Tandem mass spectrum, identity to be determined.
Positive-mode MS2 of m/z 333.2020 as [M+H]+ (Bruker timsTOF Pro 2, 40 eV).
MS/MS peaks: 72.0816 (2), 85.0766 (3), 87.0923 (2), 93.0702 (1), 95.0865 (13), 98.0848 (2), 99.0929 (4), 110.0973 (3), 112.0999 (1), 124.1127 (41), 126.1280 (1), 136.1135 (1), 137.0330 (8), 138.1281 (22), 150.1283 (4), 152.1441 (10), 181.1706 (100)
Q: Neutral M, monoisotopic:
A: 332.1936
Q: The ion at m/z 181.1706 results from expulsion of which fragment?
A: C3H3F3N4
Q: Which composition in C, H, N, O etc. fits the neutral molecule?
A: C14H23F3N6
Q: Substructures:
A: tertiary amine; piperazine; trifluoromethyl
Q: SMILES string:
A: CN1CCN(Cc2nnnn2CC(F)(F)F)C2(CCCCC2)C1
Q: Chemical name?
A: 4-methyl-1-{[1-(2,2,2-trifluoroethyl)-1H-1,2,3,4-tetrazol-5-yl]methyl}-1,4-diazaspiro[5.5]undecane
